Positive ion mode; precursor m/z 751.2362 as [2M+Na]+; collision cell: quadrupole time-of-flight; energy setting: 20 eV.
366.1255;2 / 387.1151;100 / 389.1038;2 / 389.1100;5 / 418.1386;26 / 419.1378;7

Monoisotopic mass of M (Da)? 364.1245
Molecular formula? C21H20N2O2S
